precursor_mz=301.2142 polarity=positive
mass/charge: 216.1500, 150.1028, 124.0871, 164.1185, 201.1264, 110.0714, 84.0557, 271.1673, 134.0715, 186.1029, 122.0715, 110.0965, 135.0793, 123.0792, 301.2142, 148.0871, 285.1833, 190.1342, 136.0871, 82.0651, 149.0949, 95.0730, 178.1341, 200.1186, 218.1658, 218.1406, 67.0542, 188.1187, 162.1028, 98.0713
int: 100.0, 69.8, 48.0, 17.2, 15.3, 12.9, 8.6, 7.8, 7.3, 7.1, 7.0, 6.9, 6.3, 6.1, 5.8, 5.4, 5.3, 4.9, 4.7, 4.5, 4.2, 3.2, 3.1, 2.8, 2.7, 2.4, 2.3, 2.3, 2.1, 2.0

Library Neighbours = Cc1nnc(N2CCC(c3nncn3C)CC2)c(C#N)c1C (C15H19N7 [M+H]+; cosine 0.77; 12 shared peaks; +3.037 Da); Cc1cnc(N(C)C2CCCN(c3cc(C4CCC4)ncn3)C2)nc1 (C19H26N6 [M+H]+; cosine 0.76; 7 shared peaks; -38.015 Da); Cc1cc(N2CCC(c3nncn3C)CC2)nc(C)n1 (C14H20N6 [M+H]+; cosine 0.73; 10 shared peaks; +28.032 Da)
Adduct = [M+H]+
Neutral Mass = 300.2062
Candidate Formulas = C13H25FN6O (-1.5 ppm), C16H24N6 (+2.3 ppm), C15H28F4O (-2.3 ppm), C15H29ClN4 (-3.8 ppm); 5 CHNOPSFCl formulas within 5 ppm
Formula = C16H24N6
Smiles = Cn1cnnc1C1CCN(c2nccc(C(C)(C)C)n2)CC1
Instrument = Orbitrap ID-X
Collision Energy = 60% (normalized)
